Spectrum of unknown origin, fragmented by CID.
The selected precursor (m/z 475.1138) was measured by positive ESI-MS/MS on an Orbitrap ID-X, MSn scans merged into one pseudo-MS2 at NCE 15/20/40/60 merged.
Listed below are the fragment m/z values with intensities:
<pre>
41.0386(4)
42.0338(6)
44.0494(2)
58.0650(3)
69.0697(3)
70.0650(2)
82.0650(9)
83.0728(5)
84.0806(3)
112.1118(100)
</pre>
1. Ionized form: [M+H]+
2. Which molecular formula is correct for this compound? C22H24BrFN4O2
3. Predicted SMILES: COc1cc2c(Nc3ccc(Br)cc3F)ncnc2cc1OCC1CCN(C)CC1
4. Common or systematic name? Vandetanib
